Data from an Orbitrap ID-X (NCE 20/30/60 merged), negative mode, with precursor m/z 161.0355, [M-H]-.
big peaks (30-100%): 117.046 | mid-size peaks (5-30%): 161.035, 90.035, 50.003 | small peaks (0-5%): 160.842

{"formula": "C8H6N2O2", "fragments": "117.046 C7H5N2-", "smiles": "O=C(O)c1ccc2cn[nH]c2c1", "name": "1H-Indazole-6-carboxylic acid"}
